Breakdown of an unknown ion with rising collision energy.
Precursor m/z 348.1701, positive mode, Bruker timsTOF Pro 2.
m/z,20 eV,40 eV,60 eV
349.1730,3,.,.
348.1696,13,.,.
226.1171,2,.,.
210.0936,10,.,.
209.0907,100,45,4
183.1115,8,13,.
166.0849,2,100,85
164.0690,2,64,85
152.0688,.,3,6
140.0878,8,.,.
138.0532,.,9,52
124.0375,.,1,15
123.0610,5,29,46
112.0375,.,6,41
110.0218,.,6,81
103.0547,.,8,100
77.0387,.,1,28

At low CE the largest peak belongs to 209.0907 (C8H12F3N2O+); by high CE, 103.0547 (C8H7+) is largest.
{"adduct": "[M+H]+", "fragments": "209.0907 C8H12F3N2O+, 183.1115 C7H14F3N2+, 166.0849 C7H11F3N+, 164.0690 C7H9F3N+, 138.0532 C5H7F3N+, 124.0375 C4H5F3N+, 123.0610 C8H8F+, 112.0375 C3H5F3N+", "formula": "C16H21F4N3O", "smiles": "CC(NC(=O)NCC1CCN(CC(F)(F)F)C1)c1cccc(F)c1"}
